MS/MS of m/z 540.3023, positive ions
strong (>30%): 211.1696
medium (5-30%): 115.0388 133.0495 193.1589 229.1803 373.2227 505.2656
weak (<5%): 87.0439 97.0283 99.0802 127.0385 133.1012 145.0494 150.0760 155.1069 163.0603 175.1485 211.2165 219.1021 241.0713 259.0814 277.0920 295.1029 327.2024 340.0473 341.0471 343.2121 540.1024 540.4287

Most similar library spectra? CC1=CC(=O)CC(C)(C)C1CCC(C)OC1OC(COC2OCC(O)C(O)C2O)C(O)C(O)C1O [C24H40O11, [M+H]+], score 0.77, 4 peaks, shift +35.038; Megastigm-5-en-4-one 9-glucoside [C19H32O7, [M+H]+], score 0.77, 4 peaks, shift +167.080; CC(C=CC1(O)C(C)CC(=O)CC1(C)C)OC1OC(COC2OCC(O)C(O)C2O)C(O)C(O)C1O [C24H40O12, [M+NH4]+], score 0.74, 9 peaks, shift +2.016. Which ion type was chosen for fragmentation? [M+NH4]+. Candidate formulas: C20H43N8O2PS2 (-0.6 ppm), C24H42O12 (+1.6 ppm), C31H36F2N2O3 (-1.8 ppm), C37H34N2O (+2.6 ppm); 127 CHNOPSFCl formulas within 5 ppm. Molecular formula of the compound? C24H42O12. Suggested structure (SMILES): CC1CCC2(O1)C(C)(C)CC(OC1OC(COC3OCC(O)(CO)C3O)C(O)C(O)C1O)CC2(C)O. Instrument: Orbitrap ID-X. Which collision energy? NCE 20.
